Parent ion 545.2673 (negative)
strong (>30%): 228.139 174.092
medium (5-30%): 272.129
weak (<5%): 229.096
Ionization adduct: [2M-H]-. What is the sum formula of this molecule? C16H19NO3. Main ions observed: 272.129 C16H18NO3-, 228.139 C15H18NO-, 174.092 C11H12NO-. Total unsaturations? 8. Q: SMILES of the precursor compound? O=C(O)C1CCN(C(=O)c2ccc3c(c2)CCCC3)C1. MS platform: Bruker timsTOF Pro 2. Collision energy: 60 eV. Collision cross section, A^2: 280.3.
